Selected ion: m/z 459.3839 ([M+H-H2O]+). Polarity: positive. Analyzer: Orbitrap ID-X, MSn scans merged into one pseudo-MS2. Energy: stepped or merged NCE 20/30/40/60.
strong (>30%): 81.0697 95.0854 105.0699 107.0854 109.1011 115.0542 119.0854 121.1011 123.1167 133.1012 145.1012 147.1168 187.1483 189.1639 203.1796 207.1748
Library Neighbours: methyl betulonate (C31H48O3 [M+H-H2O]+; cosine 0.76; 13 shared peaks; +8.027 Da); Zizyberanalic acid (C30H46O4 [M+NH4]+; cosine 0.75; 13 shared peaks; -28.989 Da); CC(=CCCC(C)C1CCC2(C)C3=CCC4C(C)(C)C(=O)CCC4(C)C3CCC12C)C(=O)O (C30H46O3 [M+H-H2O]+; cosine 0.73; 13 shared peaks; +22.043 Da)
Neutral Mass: 476.3866
Formula: C30H52O4
Np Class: Terpenoids > Triterpenoids > Dammarane and Protostane triterpenoids
Name: Protopanaxatriol
Smiles: CC(C)=CCCC(C)(O)C1CCC2(C)C1C(O)CC1C3(C)CCC(O)C(C)(C)C3C(O)CC12C
